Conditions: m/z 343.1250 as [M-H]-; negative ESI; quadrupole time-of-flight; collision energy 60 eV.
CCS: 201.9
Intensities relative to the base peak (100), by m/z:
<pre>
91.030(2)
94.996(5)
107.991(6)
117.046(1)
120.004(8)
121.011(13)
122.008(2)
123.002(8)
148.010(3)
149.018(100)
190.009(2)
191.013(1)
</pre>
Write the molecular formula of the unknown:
C17H20N4O2S
Output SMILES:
O=C(NC1CCN(C(=O)C2CC2)CC1)c1c[nH]nc1-c1ccsc1
